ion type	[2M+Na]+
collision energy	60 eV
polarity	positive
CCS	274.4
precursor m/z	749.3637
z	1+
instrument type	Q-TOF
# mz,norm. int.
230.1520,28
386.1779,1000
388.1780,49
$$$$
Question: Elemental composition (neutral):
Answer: C20H29NO3S
Question: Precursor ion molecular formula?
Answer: C40H58N2NaO6S2+
Question: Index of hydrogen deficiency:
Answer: 7
Question: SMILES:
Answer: Cc1ccc(S(=O)(=O)CCC(=O)N2CCCC2C2CCCCC2)cc1
